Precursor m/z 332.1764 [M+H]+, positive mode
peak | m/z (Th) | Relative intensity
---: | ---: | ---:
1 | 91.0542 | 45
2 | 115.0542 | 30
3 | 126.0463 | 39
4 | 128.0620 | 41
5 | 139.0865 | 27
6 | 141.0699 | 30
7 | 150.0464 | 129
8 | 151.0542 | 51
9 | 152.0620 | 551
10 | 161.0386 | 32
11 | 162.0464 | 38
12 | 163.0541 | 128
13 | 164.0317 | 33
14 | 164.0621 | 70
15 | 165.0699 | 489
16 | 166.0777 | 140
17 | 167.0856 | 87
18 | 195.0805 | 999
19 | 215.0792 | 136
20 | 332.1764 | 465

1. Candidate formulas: C21H21N3O (+2.0 ppm), C11H19F2N9O (+3.2 ppm), C11H27F2N5S2 (+4.6 ppm); 18 CHNOPSFCl formulas within 5 ppm
2. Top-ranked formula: C21H21N3O
3. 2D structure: c1ccc(Cc2ccc(C(=O)Nc3c4c(nn3C)CCC4)cc2)cc1
4. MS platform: Orbitrap ID-X, MSn scans merged into one pseudo-MS2
5. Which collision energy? stepped or merged NCE 20/40/45/60
